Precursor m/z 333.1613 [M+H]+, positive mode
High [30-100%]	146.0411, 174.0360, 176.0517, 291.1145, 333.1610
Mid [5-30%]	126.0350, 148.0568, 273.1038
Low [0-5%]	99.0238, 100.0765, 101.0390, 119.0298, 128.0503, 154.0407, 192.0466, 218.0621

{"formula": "C18H21FN2O3", "fragments": "291.1145 C15H16FN2O3+; 273.1038 C15H14FN2O2+; 176.0517 C10H7FNO+; 174.0360 C10H5FNO+; 148.0568 C9H7FN+; 146.0411 C9H5FN+", "smiles": "CC(C)OCC1CN(C(=O)c2cnc3ccc(F)cc3c2)CCO1", "instrument": "Bruker timsTOF Pro 2", "collision_energy": "20/40/60 eV combined", "ccs": "179.4"}
